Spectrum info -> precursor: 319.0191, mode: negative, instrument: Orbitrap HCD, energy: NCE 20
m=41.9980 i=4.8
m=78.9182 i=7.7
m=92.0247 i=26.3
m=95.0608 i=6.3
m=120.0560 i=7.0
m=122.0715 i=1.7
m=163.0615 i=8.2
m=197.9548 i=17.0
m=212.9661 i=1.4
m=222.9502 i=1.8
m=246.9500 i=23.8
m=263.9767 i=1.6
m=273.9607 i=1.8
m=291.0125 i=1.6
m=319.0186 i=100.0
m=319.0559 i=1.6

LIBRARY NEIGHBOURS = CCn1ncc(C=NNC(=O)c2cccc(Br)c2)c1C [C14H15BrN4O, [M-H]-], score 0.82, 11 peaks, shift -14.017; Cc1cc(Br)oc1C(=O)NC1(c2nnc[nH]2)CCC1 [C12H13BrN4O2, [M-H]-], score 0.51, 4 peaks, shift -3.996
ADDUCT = [M-H]-
FORMULA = C13H13BrN4O
FRAGMENTS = 197.9548 C7H5BrNO-, 163.0615 C7H7N4O-, 120.0560 C6H6N3-, 92.0247 C4H2N3-, 78.9182 Br-
DIAGNOSTIC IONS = 78.9182 = bromide, 41.9980 = cyanate
SMILES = c1cc(C(=O)NN=Cc2cnn(CC)c2)ccc1Br
